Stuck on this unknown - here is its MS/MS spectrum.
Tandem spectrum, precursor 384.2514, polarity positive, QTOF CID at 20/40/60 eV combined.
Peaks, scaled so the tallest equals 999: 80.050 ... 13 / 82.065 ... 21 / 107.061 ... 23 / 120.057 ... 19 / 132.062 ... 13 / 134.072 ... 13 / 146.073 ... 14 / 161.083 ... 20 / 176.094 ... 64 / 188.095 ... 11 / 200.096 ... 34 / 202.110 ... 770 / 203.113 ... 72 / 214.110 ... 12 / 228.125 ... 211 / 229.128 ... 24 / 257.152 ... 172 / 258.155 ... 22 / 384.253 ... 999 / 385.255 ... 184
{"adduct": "[M+H]+", "formula": "C20H29N7O", "smiles": "Cc1ccn(-c2ccc(N3CCN(CC(=O)NC4CCCCC4)CC3)nn2)n1", "name": "N-cyclohexyl-2-{4-[6-(3-methyl-1H-pyrazol-1-yl)pyridazin-3-yl]piperazin-1-yl}acetamide"}
